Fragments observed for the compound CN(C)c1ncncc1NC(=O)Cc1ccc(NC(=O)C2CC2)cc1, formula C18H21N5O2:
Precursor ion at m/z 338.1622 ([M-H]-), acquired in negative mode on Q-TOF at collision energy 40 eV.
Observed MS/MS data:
173.085: 6 | 174.093: 100 | 200.072: 5
CCS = 189.8
